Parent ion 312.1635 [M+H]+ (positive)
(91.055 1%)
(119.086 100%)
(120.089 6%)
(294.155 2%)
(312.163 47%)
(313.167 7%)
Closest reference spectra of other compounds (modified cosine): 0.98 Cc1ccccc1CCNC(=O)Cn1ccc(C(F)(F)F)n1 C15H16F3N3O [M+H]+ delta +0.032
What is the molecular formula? C16H25NO3S
Which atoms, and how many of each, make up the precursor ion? C16H26NO3S+
Structure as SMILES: Cc1cc(C)cc(CN(C)CC2(O)CCS(=O)(=O)CC2)c1
Instrument: Bruker timsTOF Pro 2
Energy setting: 20 eV
CCS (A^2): 175.4
